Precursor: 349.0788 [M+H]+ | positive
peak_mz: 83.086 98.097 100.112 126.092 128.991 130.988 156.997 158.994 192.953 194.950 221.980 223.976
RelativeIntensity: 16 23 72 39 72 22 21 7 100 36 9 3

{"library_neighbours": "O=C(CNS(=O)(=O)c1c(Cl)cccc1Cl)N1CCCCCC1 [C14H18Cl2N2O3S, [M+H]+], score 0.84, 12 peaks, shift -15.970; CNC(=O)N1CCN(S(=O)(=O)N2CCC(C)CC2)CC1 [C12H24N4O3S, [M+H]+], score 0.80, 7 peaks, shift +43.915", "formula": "C14H18ClFN2O3S", "fragments": "192.953 C6H3ClFO2S+; 128.991 C6H3ClF+; 126.092 C7H12NO+; 100.112 C6H14N+; 98.097 C6H12N+", "smiles": "O=C(CNS(=O)(=O)c1ccc(F)c(Cl)c1)N1CCCCCC1", "instrument": "Bruker timsTOF Pro 2", "collision_energy": "40 eV", "ccs": "178.1"}
